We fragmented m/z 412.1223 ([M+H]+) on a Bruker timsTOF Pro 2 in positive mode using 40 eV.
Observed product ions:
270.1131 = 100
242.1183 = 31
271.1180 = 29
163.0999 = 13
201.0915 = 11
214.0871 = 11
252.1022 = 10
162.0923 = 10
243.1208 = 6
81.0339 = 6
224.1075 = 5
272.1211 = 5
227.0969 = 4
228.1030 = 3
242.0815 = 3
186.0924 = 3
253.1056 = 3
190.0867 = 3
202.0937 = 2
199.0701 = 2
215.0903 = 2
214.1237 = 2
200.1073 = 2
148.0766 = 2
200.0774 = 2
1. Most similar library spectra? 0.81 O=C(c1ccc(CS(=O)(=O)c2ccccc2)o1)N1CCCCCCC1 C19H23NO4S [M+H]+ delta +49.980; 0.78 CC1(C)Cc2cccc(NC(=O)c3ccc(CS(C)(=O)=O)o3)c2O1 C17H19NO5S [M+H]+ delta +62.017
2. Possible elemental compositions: C16H27Cl2N3O3S (0.0 ppm), C22H21NO5S (+2.4 ppm), C10H23ClFN5O9 (-4.4 ppm); 190 CHNOPSFCl formulas within 10 ppm
3. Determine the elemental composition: C22H21NO5S
4. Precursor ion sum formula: C22H22NO5S+
5. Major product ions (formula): 270.1131 C16H16NO3+, 242.1183 C15H16NO2+, 163.0999 C10H13NO+
6. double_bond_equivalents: 13
7. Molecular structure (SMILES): COc1ccc2c(c1)CCCN2C(=O)c1ccc(CS(=O)(=O)c2ccccc2)o1
